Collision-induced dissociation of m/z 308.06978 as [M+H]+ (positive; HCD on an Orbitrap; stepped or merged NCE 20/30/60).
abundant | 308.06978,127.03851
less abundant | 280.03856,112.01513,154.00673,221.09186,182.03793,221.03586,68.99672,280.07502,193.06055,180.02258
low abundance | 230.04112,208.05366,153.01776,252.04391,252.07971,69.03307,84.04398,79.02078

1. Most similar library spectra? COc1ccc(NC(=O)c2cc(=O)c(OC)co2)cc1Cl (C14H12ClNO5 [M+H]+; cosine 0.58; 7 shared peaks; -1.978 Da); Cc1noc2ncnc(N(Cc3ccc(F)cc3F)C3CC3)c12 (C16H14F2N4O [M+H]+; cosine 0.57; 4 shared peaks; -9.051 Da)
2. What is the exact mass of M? 307.0627
3. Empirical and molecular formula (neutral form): C13H13N3O4S
4. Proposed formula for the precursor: C13H14N3O4S+
5. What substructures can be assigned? amide; methoxy
6. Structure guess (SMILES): COc1coc(C(=O)Nc2nnc(C3CCC3)s2)cc1=O
7. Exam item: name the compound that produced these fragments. N-(5-cyclobutyl-1,3,4-thiadiazol-2-yl)-5-methoxy-4-oxo-4H-pyran-2-carboxamide
